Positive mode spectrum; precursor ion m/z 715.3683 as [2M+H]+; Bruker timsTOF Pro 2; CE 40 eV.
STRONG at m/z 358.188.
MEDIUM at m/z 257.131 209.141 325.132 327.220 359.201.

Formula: C18H23N5O3
Fragments: 358.188 C18H24N5O3+, 209.141 C10H17N4O+
Smiles: COc1cncc(C(=O)N2CCC(c3cc(O)nc(N(C)C)n3)C2)c1C
